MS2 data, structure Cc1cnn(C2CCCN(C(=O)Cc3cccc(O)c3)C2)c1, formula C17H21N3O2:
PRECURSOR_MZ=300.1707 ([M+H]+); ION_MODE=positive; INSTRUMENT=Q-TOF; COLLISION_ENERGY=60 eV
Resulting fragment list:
mz,intensity,formula
77.039,211,C6H5+
79.055,68,C6H7+
84.081,999,C5H10N+
107.050,568,C7H7O+
